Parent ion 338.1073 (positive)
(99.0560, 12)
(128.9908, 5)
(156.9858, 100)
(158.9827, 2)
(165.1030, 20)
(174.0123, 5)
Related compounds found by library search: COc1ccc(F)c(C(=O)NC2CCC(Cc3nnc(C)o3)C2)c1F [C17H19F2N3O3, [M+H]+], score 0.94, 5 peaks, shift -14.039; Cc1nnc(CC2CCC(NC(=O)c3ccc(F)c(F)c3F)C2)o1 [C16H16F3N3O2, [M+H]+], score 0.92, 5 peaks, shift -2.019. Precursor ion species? [M+H]+. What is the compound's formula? C16H17ClFN3O2. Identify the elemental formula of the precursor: C16H18ClFN3O2+. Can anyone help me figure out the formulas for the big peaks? 174.0123 C7H6ClFNO+; 156.9858 C7H3ClFO+; 99.0560 C4H7N2O+. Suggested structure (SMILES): Cc1nnc(CC2CCC(NC(=O)c3c(F)cccc3Cl)C2)o1. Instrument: Bruker timsTOF Pro 2. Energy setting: 40 eV. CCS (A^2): 171.2.
